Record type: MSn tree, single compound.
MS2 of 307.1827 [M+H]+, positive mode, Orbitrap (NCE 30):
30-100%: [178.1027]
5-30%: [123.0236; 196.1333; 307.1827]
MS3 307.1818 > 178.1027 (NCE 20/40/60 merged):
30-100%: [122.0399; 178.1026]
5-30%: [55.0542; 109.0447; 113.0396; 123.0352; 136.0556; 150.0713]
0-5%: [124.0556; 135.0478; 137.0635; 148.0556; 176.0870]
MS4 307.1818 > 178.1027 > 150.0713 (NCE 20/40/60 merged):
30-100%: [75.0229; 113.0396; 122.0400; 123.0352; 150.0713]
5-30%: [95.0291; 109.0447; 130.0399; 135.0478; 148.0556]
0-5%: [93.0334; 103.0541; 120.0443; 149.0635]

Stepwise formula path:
C17H24FN2O2+ -(C6H11NO2)-> C11H13FN+ -(C2H4)-> C9H9FN+
1. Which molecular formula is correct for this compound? C17H23FN2O2
2. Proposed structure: O=C(NC1CCCN(c2ccccc2F)C1)C1CCOCC1
